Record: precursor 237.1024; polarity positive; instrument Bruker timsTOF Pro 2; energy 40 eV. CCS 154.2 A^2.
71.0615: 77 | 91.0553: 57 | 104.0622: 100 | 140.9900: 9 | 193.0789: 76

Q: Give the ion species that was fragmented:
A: [M+H-H2O]+
Q: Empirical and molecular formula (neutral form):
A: C15H14N2O2
Q: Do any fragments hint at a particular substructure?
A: 91.0553 = benzyl/tropylium
Q: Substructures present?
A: alcohol; nitrile; benzene ring; pyridine
Q: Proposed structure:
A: Cc1ccn(Cc2ccc(CO)cc2)c(=O)c1C#N
